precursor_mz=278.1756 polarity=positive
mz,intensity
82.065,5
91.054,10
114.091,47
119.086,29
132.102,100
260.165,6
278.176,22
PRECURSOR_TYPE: [M+H]+
Provide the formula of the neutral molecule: C16H23NO3
NEUTRAL_LOSSES: H2O (water) to 260.165
Inferred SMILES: CCC(C(=O)N1CC(OC)CC1CO)c1ccccc1
Which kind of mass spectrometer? Orbitrap ID-X
Energy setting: NCE 20
